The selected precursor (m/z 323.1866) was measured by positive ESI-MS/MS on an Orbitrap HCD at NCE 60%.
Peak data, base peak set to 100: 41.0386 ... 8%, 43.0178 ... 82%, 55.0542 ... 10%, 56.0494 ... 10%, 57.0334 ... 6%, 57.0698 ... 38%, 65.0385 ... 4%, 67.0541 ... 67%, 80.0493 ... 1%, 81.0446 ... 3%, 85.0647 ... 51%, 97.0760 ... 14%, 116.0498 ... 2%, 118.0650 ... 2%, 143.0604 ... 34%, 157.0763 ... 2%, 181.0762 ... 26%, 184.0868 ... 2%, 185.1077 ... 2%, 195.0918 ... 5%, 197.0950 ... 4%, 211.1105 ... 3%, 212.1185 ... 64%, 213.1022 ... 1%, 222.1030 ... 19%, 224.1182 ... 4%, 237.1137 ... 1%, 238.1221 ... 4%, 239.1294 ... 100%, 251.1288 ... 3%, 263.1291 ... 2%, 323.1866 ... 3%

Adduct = [M+H]+
Fragments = 239.1294 C14H15N4+; 212.1185 C13H14N3+; 85.0647 C5H9O+; 67.0541 C5H7+; 43.0178 C2H3O+
Diagnostic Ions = 57.0698 = butyl cation
Formula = C19H22N4O
Smiles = Cc1nc2c(-c3ccccc3)cnn2c(NCC2CCCO2)c1C
